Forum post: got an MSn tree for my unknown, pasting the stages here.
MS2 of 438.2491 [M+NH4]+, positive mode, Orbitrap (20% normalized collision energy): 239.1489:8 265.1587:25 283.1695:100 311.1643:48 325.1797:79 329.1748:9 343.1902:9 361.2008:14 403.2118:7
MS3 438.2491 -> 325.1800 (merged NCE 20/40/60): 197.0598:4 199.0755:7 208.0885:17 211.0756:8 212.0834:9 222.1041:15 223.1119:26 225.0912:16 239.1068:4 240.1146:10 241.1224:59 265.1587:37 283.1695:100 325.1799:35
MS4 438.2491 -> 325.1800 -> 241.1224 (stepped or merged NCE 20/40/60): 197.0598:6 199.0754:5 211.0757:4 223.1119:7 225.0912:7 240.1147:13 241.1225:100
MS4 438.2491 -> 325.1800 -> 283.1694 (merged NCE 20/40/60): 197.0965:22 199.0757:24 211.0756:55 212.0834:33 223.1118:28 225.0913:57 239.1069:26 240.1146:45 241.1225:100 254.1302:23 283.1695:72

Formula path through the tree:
C23H36NO7+ -(C2H11NO4)-> C21H25O3+ -(C5H8O)-> C16H17O2+
C23H36NO7+ -(C2H11NO4)-> C21H25O3+ -(C2H2O)-> C19H23O2+
Identify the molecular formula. C23H32O7
Tentative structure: COC(=O)C1(C)CCC(O)C2(C)c3cc(O)c(C(C)C)cc3C(O)C(OC(C)=O)C12
